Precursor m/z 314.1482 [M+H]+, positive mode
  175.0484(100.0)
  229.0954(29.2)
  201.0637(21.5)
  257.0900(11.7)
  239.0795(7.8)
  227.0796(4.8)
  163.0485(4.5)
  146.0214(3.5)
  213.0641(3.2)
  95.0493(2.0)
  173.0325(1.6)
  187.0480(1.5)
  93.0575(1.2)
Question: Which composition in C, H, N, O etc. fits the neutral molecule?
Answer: C15H18F3N3O
Question: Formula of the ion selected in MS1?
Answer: C15H19F3N3O+
Question: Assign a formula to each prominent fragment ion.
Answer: 257.0900 C12H12F3N2O+, 239.0795 C12H10F3N2+, 229.0954 C11H12F3N2+, 201.0637 C9H8F3N2+, 175.0484 C7H6F3N2+
Question: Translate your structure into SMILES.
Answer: C1CC1NC(=O)C1CCN(c2cc(C(F)(F)F)ccn2)CC1
Question: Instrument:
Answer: Bruker timsTOF Pro 2
Question: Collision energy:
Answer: 40 eV
Question: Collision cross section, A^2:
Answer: 169.9
